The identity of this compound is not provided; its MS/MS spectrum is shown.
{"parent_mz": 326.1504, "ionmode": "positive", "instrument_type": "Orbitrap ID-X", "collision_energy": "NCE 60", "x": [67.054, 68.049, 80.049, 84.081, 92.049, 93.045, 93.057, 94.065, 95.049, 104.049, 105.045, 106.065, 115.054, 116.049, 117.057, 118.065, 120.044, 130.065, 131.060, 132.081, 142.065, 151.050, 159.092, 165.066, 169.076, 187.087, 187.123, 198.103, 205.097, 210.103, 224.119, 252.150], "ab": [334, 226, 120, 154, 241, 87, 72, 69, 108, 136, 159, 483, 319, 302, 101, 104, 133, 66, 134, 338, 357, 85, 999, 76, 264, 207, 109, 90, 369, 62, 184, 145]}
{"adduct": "[M+H]+", "formula": "C18H19N3O3", "smiles": "O=C(O)c1cccc(N2CCCC(C(=O)Nc3ccccc3)C2)n1"}
